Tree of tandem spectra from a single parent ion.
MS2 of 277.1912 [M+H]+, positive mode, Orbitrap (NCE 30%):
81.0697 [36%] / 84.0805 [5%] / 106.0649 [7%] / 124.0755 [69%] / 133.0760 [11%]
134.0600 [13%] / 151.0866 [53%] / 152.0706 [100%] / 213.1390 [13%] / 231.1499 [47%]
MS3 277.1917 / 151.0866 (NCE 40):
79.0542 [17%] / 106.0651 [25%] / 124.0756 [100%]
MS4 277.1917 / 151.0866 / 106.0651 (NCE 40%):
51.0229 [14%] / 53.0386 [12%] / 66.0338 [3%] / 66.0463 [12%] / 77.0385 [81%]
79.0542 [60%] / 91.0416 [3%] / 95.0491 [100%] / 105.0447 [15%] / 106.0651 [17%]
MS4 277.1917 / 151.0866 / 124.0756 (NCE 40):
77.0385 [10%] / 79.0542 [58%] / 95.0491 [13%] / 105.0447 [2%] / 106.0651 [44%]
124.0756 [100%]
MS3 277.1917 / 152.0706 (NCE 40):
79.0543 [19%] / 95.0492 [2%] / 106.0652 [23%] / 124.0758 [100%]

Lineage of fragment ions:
C16H25N2O2+, minus C8H14O gives C8H11N2O+, minus CH3NO gives C7H8N+
C16H25N2O2+, minus C8H14O gives C8H11N2O+, minus CHN gives C7H10NO+
C16H25N2O2+, minus C8H15N gives C8H10NO2+
FORMULA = C16H24N2O2
SMILES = CCOC1CCCCC1NC(=O)c1ncc(C)cc1C
